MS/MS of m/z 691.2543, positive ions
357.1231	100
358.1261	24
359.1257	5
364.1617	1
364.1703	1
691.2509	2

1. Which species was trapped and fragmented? [2M+Na]+
2. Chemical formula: C17H19FN2O4
3. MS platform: Bruker timsTOF Pro 2
4. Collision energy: 20 eV
5. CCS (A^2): 250.0
